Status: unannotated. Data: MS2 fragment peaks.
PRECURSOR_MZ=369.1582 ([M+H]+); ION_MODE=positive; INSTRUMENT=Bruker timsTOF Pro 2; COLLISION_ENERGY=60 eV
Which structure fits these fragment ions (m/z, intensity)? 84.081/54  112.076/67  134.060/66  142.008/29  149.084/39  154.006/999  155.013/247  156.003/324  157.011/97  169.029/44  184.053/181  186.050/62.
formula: C18H25ClN2O4
rdbe: 7
smiles: CCOC(=O)C1CCN(C(=O)C(C)Nc2cc(Cl)ccc2OC)CC1
